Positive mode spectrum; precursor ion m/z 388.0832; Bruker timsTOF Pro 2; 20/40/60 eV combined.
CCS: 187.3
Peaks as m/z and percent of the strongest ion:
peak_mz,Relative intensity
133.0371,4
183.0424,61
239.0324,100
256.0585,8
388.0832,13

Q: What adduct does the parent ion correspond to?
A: [M+H]+
Q: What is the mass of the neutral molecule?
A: 387.0752
Q: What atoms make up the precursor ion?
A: C17H17F3NO4S+
Q: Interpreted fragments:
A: 256.0585 C12H9F3NO2+; 183.0424 C10H6F3+
Q: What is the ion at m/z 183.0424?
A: C10H6F3+
Q: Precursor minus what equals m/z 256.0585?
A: C5H8O2S
Q: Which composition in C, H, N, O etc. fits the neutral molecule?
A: C17H16F3NO4S
Q: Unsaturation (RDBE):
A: 9
Q: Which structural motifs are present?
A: amide; sulfone; benzene ring; furan; trifluoromethyl
Q: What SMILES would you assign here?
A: CC1(NC(=O)c2ccc(-c3cccc(C(F)(F)F)c3)o2)CCS(=O)(=O)C1
Q: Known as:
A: N-(3-methyl-1,1-dioxo-1lambda6-thiolan-3-yl)-5-[3-(trifluoromethyl)phenyl]furan-2-carboxamide
